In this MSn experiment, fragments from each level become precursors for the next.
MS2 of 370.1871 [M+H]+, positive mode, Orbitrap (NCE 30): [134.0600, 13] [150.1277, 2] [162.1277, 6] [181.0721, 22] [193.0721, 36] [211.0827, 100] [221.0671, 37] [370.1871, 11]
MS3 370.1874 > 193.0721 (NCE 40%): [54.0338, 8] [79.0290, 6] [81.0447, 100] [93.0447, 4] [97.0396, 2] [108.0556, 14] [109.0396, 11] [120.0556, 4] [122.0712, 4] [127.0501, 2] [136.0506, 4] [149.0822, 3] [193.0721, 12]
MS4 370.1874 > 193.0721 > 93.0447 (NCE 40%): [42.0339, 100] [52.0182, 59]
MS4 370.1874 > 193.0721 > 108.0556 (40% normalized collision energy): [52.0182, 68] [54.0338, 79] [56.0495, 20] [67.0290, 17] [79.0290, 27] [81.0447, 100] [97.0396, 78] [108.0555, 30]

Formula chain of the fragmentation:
C19H24N5O3+ -(C11H15NO)-> C8H9N4O2+
1. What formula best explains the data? C19H23N5O3
2. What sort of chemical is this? Purines and purine derivatives
3. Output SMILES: CCC(C)c1ccc(NC(=O)Cn2cnc3c2c(=O)n(C)c(=O)n3C)cc1
